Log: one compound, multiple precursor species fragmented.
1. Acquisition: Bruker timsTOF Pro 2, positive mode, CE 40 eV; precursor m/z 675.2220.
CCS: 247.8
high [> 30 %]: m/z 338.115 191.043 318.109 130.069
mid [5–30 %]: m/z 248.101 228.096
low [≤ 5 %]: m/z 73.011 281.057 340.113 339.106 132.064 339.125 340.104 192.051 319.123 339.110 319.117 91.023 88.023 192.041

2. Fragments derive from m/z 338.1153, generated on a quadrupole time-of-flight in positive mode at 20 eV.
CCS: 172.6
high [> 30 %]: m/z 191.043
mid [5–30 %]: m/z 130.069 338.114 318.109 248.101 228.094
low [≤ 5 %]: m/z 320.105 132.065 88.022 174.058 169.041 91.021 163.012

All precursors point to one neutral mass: 337.1074 from 675.2220 as [2M+H]+; 337.1080 from 338.1153 as [M+H]+.
Chemical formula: C13H18F3N3O2S. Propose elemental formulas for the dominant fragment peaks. from the [M+H]+ precursor, 318.109 C13H18F2N3O2S+; 248.101 C10H13F3N3O+; 228.094 C10H12F2N3O+; 191.043 C7H6F3N2O+; 130.069 C6H12NS+. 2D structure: CCn1cc(C(=O)N2CC(C)S(=O)C(C)C2)c(C(F)(F)F)n1.
